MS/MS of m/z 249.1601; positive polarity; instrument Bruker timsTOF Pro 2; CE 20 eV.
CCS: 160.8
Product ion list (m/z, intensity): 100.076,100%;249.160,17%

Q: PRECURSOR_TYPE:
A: [M+H]+
Q: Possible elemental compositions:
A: C7H20N8S (-1.4 ppm), C14H20N2O2 (+1.4 ppm), C12H25O3P (-5.3 ppm), C7H17FN8O (+7.6 ppm); 7 CHNOPSFCl formulas within 10 ppm
Q: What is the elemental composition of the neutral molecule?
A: C14H20N2O2
Q: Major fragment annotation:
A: 100.076 C5H10NO+
Q: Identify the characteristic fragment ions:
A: 100.076 = methylene-morpholinium
Q: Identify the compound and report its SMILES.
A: c1(C)ccc(C)cc1NC(=O)CN1CCOCC1
